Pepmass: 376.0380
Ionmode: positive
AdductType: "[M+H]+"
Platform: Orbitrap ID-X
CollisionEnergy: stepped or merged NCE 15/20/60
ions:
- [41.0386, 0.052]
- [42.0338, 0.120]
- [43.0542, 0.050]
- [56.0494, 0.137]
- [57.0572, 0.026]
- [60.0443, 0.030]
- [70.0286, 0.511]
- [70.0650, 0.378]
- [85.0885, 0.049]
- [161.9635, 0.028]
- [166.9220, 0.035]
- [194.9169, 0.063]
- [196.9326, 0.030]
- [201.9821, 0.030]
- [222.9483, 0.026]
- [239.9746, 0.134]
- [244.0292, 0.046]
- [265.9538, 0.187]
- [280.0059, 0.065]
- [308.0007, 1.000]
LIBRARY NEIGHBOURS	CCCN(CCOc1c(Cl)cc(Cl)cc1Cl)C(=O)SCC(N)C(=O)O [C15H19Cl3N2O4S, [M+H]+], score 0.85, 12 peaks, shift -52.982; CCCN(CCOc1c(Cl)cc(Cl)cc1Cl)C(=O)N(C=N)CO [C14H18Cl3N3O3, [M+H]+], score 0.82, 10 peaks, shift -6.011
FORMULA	C15H16Cl3N3O2
PRECURSOR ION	C15H17Cl3N3O2+
SMILES	n1(C(=O)N(CCC)CCOc2c(Cl)cc(Cl)cc2Cl)ccnc1
NAME	Prochloraz
